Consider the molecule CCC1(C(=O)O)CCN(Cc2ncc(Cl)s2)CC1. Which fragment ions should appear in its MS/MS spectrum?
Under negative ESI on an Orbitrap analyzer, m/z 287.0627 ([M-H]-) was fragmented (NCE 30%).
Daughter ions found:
strong (>30%): 224.0750 81.9754 180.0851
medium (5-30%): 287.0624 117.9522 56.9801 251.0860 193.0983
weak (<5%): 98.0067 194.1056 156.1030
